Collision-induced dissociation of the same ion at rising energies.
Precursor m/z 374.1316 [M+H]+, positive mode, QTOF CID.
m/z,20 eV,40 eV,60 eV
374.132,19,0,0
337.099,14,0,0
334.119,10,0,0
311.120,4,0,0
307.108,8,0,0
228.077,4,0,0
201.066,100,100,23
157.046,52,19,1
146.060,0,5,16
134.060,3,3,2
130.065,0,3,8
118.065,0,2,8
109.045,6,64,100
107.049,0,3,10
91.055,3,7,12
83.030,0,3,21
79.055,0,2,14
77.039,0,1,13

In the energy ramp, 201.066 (C11H9N2O2+) starts as the base peak and 109.045 (C7H6F+) ends as it.
Formula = C19H17F2N3O3
Smiles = Cc1ccc(-n2[nH]c(C(=O)NCc3ccccc3OC(F)F)cc2=O)cc1
